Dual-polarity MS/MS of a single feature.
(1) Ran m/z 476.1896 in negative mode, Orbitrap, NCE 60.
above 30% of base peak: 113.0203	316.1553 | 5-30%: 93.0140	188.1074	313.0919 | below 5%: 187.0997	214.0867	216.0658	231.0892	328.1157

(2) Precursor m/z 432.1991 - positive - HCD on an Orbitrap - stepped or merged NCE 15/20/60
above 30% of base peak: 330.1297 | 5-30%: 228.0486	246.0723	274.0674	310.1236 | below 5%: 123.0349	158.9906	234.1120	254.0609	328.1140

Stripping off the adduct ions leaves 431.1914 from 476.1896 as [M+HCOO]-, 431.1918 from 432.1991 as [M+H]+.
Composition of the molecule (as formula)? C24H27F2NO4. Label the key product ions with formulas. from the [M+HCOO]- precursor, 316.1553 C18H22NO4-; 313.0919 C18H13F2NO2-; 188.1074 C12H14NO-; 113.0203 C6H3F2-; 93.0140 C6H2F-. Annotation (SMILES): CC1=C(C(=O)OCC2CCCO2)C(c2ccc(F)c(F)c2)C2=C(CC(C)(C)CC2=O)N1.
